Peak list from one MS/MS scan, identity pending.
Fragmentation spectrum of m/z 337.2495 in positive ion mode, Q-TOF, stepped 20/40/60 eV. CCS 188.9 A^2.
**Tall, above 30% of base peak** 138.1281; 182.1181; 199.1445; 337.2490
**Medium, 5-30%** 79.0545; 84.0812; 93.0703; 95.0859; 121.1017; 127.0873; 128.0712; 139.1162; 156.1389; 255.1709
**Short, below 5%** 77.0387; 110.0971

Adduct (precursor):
[M+H]+
Top-ranked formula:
C19H32N2O3
Report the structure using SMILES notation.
O=C(NC1CCOC2(CCCC2)C1)N1CCC(OC2CCC2)CC1
